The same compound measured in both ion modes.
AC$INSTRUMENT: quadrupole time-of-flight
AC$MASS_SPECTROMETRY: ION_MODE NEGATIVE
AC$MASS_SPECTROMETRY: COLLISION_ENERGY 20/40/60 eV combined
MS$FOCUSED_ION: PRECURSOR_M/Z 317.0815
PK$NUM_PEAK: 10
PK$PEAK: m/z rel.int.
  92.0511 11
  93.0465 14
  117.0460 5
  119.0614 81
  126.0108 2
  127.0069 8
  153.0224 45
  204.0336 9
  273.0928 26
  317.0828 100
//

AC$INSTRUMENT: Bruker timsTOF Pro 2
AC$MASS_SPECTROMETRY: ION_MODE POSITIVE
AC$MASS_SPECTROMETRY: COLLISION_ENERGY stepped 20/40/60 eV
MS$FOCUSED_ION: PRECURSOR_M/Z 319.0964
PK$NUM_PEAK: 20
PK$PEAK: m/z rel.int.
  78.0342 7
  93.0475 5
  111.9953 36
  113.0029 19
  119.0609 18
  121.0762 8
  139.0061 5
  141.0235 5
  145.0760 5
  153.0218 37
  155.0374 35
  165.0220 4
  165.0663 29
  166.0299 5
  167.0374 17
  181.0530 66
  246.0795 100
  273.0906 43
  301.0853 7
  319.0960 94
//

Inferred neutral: 318.0888 from 317.0815 as [M-H]-; 318.0891 from 319.0964 as [M+H]+
1. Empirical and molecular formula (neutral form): C15H15ClN4O2
2. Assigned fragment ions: from the [M+H]+ precursor, 273.0906 C14H14ClN4+, 181.0530 C9H10ClN2+, 155.0374 C7H8ClN2+, 153.0218 C7H6ClN2+, 111.9953 C5H3ClN+
3. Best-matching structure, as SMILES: O=C(O)c1cccc(N2CCN(c3ccc(Cl)cn3)CC2)n1
